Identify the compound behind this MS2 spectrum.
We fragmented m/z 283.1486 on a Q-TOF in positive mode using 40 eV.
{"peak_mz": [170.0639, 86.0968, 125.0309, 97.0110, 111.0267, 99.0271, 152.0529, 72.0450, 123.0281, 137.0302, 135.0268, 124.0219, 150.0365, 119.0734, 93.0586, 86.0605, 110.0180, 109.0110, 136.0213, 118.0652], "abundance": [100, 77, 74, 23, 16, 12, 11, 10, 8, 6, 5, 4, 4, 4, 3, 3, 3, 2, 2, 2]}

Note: [M+H]+ assumed; M = 283.1486 - 1.0073 = 282.1413 Da.
22 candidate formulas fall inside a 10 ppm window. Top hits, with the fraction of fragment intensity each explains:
C14H22N2O2S +4.0 ppm, 98%
C11H20F2N2O4 +7.8 ppm, 73%
C9H20F2N6S -8.9 ppm, 86%
C7H19FN8OS +9.5 ppm, 98%
Rather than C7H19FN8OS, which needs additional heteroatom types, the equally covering C14H22N2O2S is selected (+4.0 ppm, RDBE 5).
My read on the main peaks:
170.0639 C8H12NOS+, loss of C6H11NO
152.0529 C8H10NS+, loss of C6H13NO2
125.0309 C6H7NS+, loss of C8H16NO2
123.0281 C7H7S+, loss of C7H16N2O2
111.0267 C6H7S+, loss of C8H16N2O2
99.0271 C5H7S+, loss of C9H16N2O2
97.0110 C5H5S+, loss of C9H18N2O2
86.0968 C5H12N+, loss of C9H11NO2S; leucine/isoleucine immonium
72.0450 C3H6NO+, loss of C11H17NOS
Substructure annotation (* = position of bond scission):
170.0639 *N1CCOC(c2cccs2)C1
111.0267 *CC(*)c1cccs1
99.0271 *C(*)c1cccs1
97.0110 *C(*)c1cccs1
Confirmed: CC(C)CC(N)C(=O)N1CCOC(c2cccs2)C1 (C14H22N2O2S).
